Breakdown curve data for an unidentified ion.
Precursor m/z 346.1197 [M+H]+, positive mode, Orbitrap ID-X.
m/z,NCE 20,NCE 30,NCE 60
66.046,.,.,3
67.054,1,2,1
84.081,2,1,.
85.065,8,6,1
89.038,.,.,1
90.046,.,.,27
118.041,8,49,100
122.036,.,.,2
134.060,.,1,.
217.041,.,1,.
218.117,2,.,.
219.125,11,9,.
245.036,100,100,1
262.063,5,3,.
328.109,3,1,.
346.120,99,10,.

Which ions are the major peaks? 245.036 C14H10ClO2+, 219.125 C13H17NO2+, 90.046 C7H6+. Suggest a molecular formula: C19H20ClNO3. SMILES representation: O=C(NCC1CCCO1)c1ccc(COc2ccc(Cl)cc2)cc1.
